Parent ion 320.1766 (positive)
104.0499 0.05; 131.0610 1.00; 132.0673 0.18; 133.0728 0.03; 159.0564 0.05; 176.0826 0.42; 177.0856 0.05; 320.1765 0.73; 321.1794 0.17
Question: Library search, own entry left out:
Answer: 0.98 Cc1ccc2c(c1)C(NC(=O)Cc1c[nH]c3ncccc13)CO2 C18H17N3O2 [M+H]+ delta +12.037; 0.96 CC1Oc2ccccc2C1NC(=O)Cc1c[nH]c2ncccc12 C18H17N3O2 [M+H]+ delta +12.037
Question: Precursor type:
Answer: [M+H]+
Question: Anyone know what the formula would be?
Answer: C20H21N3O
Question: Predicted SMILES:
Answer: CC1(NC(=O)Cc2c[nH]c3ncccc23)CCCc2ccccc21
Question: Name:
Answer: N-(1-methyl-1,2,3,4-tetrahydronaphthalen-1-yl)-2-{1H-pyrrolo[2,3-b]pyridin-3-yl}acetamide
Question: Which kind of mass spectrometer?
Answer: Bruker timsTOF Pro 2
Question: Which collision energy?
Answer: 20/40/60 eV combined
Question: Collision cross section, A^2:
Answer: 183.6
